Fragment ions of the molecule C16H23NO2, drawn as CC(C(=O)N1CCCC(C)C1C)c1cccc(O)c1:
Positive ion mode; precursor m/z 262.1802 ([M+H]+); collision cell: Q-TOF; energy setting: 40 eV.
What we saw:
[77.040, 11] = C6H5+;[91.055, 11] = C7H7+;[93.071, 14] = C7H9+;[97.102, 5] = C7H13+;[103.055, 17] = C8H7+;[114.128, 8] = C7H16N+;[121.065, 100] = C8H9O+
